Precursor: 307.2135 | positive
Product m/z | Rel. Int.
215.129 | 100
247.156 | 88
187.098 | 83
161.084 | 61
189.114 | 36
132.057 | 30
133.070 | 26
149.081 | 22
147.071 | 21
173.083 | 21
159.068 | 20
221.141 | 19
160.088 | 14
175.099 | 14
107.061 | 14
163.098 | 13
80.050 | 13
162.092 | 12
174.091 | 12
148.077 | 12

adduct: [M+H]+
formula: C16H26N4O2
fragments: 247.156 C13H19N4O+, 215.129 C12H15N4+, 189.114 C10H13N4+, 187.098 C10H11N4+, 173.083 C9H9N4+, 161.084 C8H9N4+, 149.081 C7H9N4+, 132.057 C7H6N3+
smiles: COC1CCCN(c2cc(N3CCCC(OC)C3)ncn2)C1
name: 4,6-bis(3-methoxypiperidin-1-yl)pyrimidine
instrument: Bruker timsTOF Pro 2
collision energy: 60 eV
ccs: 175.2
